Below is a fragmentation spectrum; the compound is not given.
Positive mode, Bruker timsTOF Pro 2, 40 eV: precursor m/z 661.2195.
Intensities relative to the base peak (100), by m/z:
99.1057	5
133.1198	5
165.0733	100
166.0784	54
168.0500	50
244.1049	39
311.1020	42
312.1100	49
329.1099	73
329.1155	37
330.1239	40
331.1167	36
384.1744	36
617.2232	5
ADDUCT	[2M+H]+
FORMULA	C14H22N2O3S2
SMILES	CCS(=O)(=O)NCC(=O)NCc1cc2c(s1)CCCCC2
NAME	N-({4H,5H,6H,7H,8H-cyclohepta[b]thiophen-2-yl}methyl)-2-ethanesulfonamidoacetamide
